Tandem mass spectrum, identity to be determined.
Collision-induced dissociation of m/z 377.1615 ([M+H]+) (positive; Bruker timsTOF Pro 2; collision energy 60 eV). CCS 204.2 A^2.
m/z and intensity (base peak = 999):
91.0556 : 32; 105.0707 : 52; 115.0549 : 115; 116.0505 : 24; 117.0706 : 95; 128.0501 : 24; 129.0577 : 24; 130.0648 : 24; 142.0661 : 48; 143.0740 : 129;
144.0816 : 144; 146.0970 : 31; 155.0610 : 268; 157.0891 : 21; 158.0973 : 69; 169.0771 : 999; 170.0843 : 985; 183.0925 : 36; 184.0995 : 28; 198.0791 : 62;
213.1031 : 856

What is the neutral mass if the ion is [M+H]+? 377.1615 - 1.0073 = 376.1542 Da.
103 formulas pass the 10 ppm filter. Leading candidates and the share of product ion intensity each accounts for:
C14H20N10OS 0.0 ppm, 99%
C18H21FN4O4 -1.2 ppm, 100%
C21H20N4O3 +1.8 ppm, 99%
C19H25N2O4P -2.6 ppm, 99%
C20H25ClN2O3 -3.0 ppm, 99%
Tied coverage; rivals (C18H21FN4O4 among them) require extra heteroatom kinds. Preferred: C21H20N4O3, +1.8 ppm, RDBE 14.
Interpretation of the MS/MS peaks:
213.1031 C13H13N2O+, loss of C8H8N2O2
198.0791 C12H10N2O+, loss of C9H11N2O2
170.0843 C11H10N2+, loss of C10H11N2O3
169.0771 C11H9N2+, loss of C10H12N2O3
105.0707 C8H9+, loss of C13H12N4O3
Q: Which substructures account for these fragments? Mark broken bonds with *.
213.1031 *C(=O)c1cc(C)n(-c2cc(C)cc(C)c2)n1
105.0707 *c1cc(C)cc(C)c1
The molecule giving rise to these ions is Cc1cc(C)cc(-n2nc(C(=O)Nc3ccc4c(c3)OCC(=O)N4)cc2C)c1 (C21H20N4O3).
